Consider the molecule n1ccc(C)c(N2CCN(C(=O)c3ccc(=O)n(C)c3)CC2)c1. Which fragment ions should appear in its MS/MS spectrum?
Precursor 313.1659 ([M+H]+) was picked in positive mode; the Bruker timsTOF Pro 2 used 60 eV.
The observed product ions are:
# HIGH, 30-100%
136.040, 95.013, 108.045
# MID, 5-30%
80.050, 121.076, 79.019
# LOW, 0-5%
68.050, 93.058, 119.061, 109.029, 106.066, 92.050
Collision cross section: 184.2
